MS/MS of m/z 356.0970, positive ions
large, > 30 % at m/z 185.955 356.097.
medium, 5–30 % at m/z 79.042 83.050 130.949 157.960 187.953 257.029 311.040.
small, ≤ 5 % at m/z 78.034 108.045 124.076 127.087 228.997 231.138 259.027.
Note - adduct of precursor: [M+H]+. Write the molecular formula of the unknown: C15H22BrN3O2. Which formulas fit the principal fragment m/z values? 311.040 C13H16BrN2O2+, 257.029 C10H14BrN2O+, 185.955 C6H5BrNO+, 157.960 C5H5BrN+, 83.050 C5H7O+. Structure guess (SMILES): CCN1CCN(C(=O)c2cc(Br)cn2C)CC12CCOC2. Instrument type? Bruker timsTOF Pro 2. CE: stepped 20/40/60 eV. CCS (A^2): 177.7.
